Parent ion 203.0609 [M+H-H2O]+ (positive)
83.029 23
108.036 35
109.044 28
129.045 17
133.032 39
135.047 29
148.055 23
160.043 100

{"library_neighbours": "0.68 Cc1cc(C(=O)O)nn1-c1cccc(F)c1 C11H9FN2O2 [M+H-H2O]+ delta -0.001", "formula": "C11H9FN2O2", "fragments": "160.043 C9H5FN2+, 109.044 C7H6F+, 108.036 C7H5F+", "diagnostic_ions": "109.044 = fluorobenzyl", "smiles": "c1cn(-c2ccc(F)cc2C)nc1C(=O)O", "name": "1-(4-fluoro-2-methylphenyl)-1H-pyrazole-3-carboxylic acid", "instrument": "Orbitrap ID-X", "collision_energy": "NCE 60"}
